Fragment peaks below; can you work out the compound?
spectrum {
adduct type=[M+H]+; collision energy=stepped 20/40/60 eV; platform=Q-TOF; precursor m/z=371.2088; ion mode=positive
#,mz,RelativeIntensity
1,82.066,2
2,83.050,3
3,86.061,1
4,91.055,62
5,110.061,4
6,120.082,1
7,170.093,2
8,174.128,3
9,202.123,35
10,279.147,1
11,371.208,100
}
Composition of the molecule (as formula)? C20H26N4O3
Annotated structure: Cc1nc(C2CN(C(=O)C3CN(Cc4ccccc4)CC3C)CCO2)no1
